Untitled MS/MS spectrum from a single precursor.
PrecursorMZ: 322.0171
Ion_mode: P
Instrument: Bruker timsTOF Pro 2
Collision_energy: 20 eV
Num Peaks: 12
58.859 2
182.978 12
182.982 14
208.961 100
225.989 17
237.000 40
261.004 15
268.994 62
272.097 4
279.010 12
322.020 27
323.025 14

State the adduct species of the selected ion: [M+H]+
Composition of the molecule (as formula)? C13H12BrN3O2
What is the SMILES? N#CCCN1C(=O)CC(c2cccc(Br)c2)NC1=O
